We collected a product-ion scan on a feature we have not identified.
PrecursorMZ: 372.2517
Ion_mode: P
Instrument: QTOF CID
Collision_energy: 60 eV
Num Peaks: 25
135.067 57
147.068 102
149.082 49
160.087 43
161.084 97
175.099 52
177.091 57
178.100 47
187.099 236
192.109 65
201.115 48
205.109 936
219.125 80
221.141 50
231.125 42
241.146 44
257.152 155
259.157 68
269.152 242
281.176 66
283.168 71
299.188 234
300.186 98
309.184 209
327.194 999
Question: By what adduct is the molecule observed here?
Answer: [M+H]+
Question: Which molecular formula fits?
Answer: C19H29N7O
Question: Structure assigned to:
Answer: (3R,5R)-5-[(dimethylamino)methyl]-1-{6-[4-(1H-pyrazol-4-yl)piperidin-1-yl]pyrimidin-4-yl}pyrrolidin-3-ol
Question: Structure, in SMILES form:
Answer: CN(C)CC1CC(O)CN1c1cc(N2CCC(c3cn[nH]c3)CC2)ncn1
